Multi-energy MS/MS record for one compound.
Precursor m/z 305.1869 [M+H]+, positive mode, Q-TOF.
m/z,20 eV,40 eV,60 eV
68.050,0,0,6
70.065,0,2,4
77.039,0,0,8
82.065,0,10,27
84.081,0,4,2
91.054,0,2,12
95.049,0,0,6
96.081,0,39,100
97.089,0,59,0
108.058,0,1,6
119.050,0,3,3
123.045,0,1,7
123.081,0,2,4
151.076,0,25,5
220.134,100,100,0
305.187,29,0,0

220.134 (C13H18NO2+) is most intense at low collision energy but is overtaken by 96.081 (C6H10N+) at high collision energy.
Anyone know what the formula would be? C17H24N2O3. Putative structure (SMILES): COc1ccc(OCCN2CCCC2C(=O)NC2CC2)cc1.
